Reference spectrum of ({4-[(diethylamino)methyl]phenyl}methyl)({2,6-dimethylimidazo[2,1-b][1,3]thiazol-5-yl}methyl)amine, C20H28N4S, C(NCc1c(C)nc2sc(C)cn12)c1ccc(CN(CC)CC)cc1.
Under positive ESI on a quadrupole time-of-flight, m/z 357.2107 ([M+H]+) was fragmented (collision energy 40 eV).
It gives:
**BIG PEAKS, 30-100%** 153.048	165.048
**MID-SIZE PEAKS, 5-30%** 117.058	132.081
**SMALL PEAKS, 0-5%** 105.070
